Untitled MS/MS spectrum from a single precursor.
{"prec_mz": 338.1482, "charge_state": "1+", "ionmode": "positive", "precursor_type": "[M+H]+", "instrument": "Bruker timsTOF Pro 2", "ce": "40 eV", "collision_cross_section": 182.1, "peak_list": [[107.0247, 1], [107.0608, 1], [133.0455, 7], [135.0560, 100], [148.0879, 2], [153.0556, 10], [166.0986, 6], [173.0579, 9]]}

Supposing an [M+H]+ ion, M works out to 338.1482 - 1.0073 = 337.1409 Da.
Elemental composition C17H18F3N3O (+2.2 ppm, RDBE 9), picked from 48 formulas within 10 ppm.
Sub-formulas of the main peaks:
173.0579 C9H8F3+, loss of C8H11N3O
166.0986 C8H12N3O+, loss of C9H7F3
135.0560 C7H7N2O+, loss of C10H12F3N
Fragment-to-structure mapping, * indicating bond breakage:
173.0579 *C(C)c1ccc(C(F)(F)F)cc1
166.0986 *N(C)C(=O)c1cn2c(n1)CCC2
135.0560 *C(=O)c1cn2c(n1)CCC2
Correct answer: CC(c1ccc(C(F)(F)F)cc1)N(C)C(=O)c1cn2c(n1)CCC2 with formula C17H18F3N3O
Stereochemistry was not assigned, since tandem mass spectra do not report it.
